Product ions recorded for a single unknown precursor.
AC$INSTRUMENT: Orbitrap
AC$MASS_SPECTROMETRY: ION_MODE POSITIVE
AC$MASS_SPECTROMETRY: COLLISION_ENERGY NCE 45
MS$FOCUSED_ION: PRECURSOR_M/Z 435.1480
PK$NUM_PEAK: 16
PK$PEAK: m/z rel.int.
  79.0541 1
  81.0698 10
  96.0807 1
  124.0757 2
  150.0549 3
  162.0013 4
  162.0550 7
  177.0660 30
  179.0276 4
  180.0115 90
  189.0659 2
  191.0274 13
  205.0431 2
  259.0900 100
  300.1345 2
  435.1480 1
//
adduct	[M+H]+
formula	C23H22N4O3S
smiles	C(=O)(c1nc2ccccc2s1)N1CCC(Cn2cnc3cc(OC)ccc3c2=O)CC1
